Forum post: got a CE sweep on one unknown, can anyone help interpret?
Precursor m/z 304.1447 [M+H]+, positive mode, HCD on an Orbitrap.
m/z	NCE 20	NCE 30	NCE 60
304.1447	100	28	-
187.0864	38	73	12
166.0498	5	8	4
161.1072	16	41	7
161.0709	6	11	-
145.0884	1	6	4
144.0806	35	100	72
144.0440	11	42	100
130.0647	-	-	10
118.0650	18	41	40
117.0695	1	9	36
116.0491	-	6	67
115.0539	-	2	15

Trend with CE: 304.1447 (C19H18N3O+) dominant early, 144.0440 (C9H6NO+) dominant late.
- Can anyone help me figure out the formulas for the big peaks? 187.0864 C11H11N2O+; 161.1072 C10H13N2+; 161.0709 C9H9N2O+; 144.0806 C10H10N+; 144.0440 C9H6NO+; 130.0647 C9H8N+; 118.0650 C8H8N+; 117.0695 C9H9+
- Which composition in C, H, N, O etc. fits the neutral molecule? C19H17N3O
- Deduced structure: O=C(NN=C1CCCc2ccccc21)c1c[nH]c2ccccc12
